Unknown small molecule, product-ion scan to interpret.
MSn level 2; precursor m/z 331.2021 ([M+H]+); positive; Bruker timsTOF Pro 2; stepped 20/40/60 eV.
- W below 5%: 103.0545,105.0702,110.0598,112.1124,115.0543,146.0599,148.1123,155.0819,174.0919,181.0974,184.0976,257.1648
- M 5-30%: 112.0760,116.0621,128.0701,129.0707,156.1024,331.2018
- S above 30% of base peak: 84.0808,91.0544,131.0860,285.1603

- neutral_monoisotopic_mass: 330.1943
- Annotated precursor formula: C19H27N2O3+
- Fragment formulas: 285.1603 C17H21N2O2+; 131.0860 C10H11+; 84.0808 C5H10N+
- Assign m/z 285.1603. C17H21N2O2+
- What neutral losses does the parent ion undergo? C2H6O (ethanol) to 285.1603
- Diagnostic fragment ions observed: 91.0544 = benzyl/tropylium; 84.0808 = tetrahydropyridinium (piperidine type)
- Empirical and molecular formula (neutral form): C19H26N2O3
- What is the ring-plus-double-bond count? 8
- Functional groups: amide; carbamate; benzene ring; piperidine
- Output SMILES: CCOC(=O)N1CCCC(C(=O)NC2CCC2c2ccccc2)C1
